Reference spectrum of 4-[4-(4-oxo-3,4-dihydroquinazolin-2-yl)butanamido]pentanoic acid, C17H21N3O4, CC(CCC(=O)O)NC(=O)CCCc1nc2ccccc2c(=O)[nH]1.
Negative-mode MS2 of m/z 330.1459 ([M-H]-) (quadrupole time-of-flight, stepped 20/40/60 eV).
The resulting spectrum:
strong (>30%): 330.1462 [C17H20N3O4-] 213.0674 [C12H9N2O2-] 159.0567 [C9H7N2O-]
medium (5-30%): 171.0566 [C10H7N2O-] 116.0714 [C5H10NO2-]
weak (<5%): 312.1356 [C17H18N3O3-] 286.1563 [C16H20N3O2-] 185.0717 [C11H9N2O-]
CCS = 177.3
